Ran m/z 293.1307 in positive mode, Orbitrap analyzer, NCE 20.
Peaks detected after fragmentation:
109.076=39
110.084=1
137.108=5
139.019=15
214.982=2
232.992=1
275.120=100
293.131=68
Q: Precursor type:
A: [M+H]+
Q: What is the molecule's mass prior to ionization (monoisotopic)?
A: 292.1223
Q: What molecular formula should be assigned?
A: C15H17FN2O3
Q: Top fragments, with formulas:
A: 275.120 C15H16FN2O2+, 139.019 C7H4FO2+, 137.108 C8H13N2+, 109.076 C6H9N2+
Q: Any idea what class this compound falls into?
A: Benzenoids > Benzene and substituted derivatives > Benzoic acids and derivatives
Q: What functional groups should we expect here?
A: carboxylic acid; benzene ring; pyrazole; aryl fluoride
Q: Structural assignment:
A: Cc1n[nH]c(C)c1CCCOc1cc(C(=O)O)ccc1F
Q: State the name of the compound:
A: Acoramidis
